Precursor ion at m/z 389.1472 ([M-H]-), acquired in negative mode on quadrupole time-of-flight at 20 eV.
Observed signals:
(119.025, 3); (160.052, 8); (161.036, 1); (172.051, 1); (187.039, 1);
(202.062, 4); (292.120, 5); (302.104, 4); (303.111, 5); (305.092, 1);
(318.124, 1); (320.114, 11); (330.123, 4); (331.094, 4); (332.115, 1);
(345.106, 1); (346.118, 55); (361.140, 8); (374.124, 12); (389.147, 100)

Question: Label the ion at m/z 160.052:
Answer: C8H6N3O-
Question: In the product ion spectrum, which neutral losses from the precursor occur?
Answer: CH3 (a methyl radical) to 374.124
Question: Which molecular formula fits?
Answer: C19H18N8O2
Question: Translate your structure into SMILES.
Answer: O(C)c1ccc(NC(=O)c2ccc(-n3cncn3)cc2C)cc1-n1nnnc1C
Question: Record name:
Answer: N-[4-methoxy-3-(5-methyl-1H-1,2,3,4-tetrazol-1-yl)phenyl]-2-methyl-4-(1H-1,2,4-triazol-1-yl)benzamide
